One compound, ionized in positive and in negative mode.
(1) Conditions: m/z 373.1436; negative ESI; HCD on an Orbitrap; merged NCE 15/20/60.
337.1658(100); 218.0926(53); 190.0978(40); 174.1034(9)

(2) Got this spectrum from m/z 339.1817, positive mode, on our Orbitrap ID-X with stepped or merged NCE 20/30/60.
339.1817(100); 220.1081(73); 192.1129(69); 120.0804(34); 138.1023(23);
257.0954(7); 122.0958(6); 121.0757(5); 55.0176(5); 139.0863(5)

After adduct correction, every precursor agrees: 338.1742 from 373.1436 as [M+Cl]-, 338.1744 from 339.1817 as [M+H]+.
Question: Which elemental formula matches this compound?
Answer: C19H22N4O2
Question: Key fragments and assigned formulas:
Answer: from the [M+H]+ precursor, 220.1081 C11H14N3O2+; 192.1129 C10H14N3O+; 138.1023 C7H12N3+; 122.0958 C8H12N+; 120.0804 C8H10N+
Question: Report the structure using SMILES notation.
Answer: Cc1ccc(N2CC(C(=O)Nc3c4c(nn3C)CCC4)CC2=O)cc1
